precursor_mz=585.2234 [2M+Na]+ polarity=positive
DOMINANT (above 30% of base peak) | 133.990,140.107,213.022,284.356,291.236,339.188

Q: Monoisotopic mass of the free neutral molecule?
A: 281.1164
Q: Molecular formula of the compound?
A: C16H15N3O2
Q: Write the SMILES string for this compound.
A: CCc1cccnc1-c1noc(-c2ccc(OC)cc2)n1
Q: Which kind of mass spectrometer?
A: Bruker timsTOF Pro 2
Q: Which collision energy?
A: 20/40/60 eV combined
Q: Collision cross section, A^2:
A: 285.8
